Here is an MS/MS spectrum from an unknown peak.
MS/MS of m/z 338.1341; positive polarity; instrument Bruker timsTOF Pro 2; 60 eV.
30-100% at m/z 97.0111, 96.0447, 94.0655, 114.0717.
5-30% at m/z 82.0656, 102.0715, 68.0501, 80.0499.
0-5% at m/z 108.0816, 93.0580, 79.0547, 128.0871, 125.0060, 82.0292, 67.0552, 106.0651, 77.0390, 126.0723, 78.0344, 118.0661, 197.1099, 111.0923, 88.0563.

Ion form [M+H]+; neutral M computed as 338.1341 - 1.0073 = 337.1268.
Taking C16H20FN3O2S from the 59 candidates at 10 ppm (+2.4 ppm error, RDBE 8).
Main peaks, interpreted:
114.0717 C6H9FN+, loss of C10H12N2O2S
97.0111 C5H5S+, loss of C11H16FN3O2
96.0447 C5H6NO+, loss of C11H15FN2OS
94.0655 C6H8N+, loss of C10H13FN2O2S
82.0656 C5H8N+, loss of C11H13FN2O2S
The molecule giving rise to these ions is FC1CC(CNC(=O)Cc2cccs2)N(Cc2cc(C)no2)C1 (C16H20FN3O2S).
